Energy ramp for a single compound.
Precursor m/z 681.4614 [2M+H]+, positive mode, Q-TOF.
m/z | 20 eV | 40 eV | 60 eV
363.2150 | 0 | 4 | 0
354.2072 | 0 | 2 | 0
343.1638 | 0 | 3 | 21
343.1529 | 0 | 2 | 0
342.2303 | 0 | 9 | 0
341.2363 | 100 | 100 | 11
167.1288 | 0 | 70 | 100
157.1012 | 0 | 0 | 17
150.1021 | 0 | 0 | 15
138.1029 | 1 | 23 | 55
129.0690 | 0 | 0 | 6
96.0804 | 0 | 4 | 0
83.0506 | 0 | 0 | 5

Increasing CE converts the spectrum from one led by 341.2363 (C20H29N4O+) to one led by 167.1288 (C8H15N4+).
Write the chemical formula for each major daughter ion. 341.2363 C20H29N4O+; 167.1288 C8H15N4+; 157.1012 C12H13+; 150.1021 C8H12N3+; 138.1029 C7H12N3+. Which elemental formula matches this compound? C20H28N4O. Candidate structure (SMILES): C(NC(c1ccccc1)C1(CO)CCC1)c1nnc2n1CCCCC2.
